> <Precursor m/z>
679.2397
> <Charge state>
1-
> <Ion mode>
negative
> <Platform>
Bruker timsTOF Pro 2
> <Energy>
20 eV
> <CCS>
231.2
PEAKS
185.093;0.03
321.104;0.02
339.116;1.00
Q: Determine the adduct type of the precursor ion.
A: [2M-H]-
Q: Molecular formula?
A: C16H18F2N2O4
Q: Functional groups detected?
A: carboxylic acid, amide, benzene ring, piperidine, aryl fluoride
Q: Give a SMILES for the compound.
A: CNC(=O)C1CCC(C(=O)O)N(C(=O)Cc2cccc(F)c2F)C1
